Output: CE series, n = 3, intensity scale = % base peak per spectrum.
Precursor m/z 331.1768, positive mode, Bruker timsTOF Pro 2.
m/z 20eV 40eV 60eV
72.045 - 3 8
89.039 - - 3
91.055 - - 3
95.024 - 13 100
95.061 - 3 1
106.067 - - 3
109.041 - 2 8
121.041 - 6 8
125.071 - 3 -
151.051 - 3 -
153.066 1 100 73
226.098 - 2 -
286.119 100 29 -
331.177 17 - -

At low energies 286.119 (C15H16N3O3+) dominates the spectrum; 95.024 (C4H3N2O+) does so at high energies.
1. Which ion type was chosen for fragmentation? [M+H]+
2. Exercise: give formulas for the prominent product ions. 286.119 C15H16N3O3+; 153.066 C7H9N2O2+; 95.024 C4H3N2O+
3. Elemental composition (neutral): C17H22N4O3
4. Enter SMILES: COCCn1cc(C(=O)Nc2cc(C(=O)N(C)C)ccc2C)cn1
5. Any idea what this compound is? N-[5-(dimethylcarbamoyl)-2-methylphenyl]-1-(2-methoxyethyl)-1H-pyrazole-4-carboxamide
